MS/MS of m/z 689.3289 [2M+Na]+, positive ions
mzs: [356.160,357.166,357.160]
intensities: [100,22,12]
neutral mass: 333.1689
formula: C17H23N3O4
precursor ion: C34H46N6NaO8+
rdbe: 8
instrument: Bruker timsTOF Pro 2
collision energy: 40 eV
ccs: 262.7
